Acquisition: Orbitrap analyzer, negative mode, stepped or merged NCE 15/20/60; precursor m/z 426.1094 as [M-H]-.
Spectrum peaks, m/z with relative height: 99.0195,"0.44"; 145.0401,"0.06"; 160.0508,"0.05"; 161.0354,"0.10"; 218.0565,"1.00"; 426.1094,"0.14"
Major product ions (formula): 218.0565 C10H8N3O3-, 160.0508 C8H6N3O-, 145.0401 C8H5N2O-. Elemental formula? C24H17N3O5. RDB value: 18. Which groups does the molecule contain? ester; amide; benzene ring; furan. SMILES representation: c12c(CC(=O)OCC(=O)Nc3nnc(-c4ccccc4)o3)coc1ccc1ccccc12. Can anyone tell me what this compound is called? LtaS-IN-1.
